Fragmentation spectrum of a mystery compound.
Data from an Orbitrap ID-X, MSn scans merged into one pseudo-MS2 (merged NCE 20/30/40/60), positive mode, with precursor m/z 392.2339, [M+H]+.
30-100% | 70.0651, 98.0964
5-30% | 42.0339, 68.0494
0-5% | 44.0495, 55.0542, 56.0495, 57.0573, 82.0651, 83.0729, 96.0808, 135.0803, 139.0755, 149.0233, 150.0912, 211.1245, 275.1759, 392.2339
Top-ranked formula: C24H29N3O2. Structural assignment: COc1ccc(C(CNC(=O)C2CCCCN2C)c2c[nH]c3ccccc23)cc1.
